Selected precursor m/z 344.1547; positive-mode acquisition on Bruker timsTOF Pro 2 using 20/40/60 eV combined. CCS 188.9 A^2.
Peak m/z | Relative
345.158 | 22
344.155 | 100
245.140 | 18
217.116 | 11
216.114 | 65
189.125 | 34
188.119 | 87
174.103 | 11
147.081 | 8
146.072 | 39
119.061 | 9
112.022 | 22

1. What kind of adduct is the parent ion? [M+H]+
2. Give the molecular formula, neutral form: C17H21N5OS
3. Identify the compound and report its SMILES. Cc1csc(CNC(=O)c2cc(C(C)C)nc3c2c(C)nn3C)n1
